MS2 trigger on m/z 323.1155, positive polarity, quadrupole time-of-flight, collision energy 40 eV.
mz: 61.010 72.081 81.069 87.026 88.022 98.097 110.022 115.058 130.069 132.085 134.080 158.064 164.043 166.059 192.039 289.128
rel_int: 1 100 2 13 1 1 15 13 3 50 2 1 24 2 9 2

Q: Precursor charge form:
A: [M+H]+
Q: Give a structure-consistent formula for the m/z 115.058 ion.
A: C6H11S+
Q: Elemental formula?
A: C12H17F3N4OS
Q: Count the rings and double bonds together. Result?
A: 5
Q: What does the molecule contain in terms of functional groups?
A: urea; thioether; pyrazole; trifluoromethyl
Q: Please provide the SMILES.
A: CC1(C)CN(C(=O)Nc2cnn(CC(F)(F)F)c2)CCS1
